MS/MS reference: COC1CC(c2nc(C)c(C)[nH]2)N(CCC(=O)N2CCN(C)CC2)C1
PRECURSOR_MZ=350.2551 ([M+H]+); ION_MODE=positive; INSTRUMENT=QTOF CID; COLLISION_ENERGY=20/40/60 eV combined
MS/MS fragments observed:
80.050 218
97.077 297
101.108 438
112.076 145
155.119 276
196.145 217
222.161 965
350.256 999
